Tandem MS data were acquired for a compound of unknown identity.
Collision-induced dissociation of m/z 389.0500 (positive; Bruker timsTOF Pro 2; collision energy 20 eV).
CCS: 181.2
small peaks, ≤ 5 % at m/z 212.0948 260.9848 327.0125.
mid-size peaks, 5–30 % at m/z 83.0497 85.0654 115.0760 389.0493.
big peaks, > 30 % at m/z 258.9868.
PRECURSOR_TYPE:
[M+H]+
Fragment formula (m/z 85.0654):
C5H9O+
Seeing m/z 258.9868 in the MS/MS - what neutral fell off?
C6H10O3
Molecular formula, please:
C18H17BrN2O3
DBE:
11
Structure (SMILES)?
COC(c1nc(-c2cc(Br)c3ccccc3c2)no1)C1CCOC1
